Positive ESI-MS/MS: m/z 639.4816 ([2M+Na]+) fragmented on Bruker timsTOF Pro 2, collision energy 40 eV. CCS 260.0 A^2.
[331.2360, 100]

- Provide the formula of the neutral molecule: C18H32N2O2
